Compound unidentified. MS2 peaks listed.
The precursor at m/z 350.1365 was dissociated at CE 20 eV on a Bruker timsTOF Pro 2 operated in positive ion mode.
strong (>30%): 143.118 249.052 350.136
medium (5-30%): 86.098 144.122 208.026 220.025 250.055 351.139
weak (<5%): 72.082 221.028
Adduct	[M+H]+
Formula	C17H23N3OS2
Smiles	CCN(CC)C(=O)CN1CCc2sc(-c3csc(C)n3)cc2C1
